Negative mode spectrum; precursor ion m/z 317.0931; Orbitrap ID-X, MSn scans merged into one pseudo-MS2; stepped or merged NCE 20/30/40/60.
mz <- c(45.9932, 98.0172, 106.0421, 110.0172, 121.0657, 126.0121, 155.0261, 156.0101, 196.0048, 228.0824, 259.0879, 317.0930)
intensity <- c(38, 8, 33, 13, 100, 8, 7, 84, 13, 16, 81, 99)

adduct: [M-H]-
formula: C16H15FN2O4
fragments: 259.0879 C14H12FN2O2-, 228.0824 C14H11FNO-, 196.0048 C8H3FNO4-, 155.0261 C6H4FN2O2-, 121.0657 C8H9O-, 110.0172 C6H3FO-, 106.0421 C7H6O-, 45.9932 NO2-
groups: amide, nitro, benzene ring, aryl fluoride
smiles: CCc1ccc(OCC(=O)Nc2ccc(F)c([N+](=O)[O-])c2)cc1
